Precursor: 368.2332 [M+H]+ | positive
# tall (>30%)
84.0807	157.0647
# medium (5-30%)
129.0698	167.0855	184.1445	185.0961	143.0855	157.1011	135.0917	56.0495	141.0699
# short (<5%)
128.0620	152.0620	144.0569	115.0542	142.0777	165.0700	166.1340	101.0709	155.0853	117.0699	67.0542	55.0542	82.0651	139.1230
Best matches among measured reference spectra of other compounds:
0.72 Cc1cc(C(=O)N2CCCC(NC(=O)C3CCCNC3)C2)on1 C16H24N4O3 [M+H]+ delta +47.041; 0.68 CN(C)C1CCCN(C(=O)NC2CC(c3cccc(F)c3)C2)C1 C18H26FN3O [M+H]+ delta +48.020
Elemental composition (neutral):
C22H29N3O2
Which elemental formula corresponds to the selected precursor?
C22H30N3O2+
Please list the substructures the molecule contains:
amide; lactam; secondary amine; benzene ring; piperidine; piperazine
Top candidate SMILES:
O=C(C1CC12CCCc1ccccc12)N1CCCC(N2CCNCC2=O)C1
MS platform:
Orbitrap ID-X
CE:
NCE 60
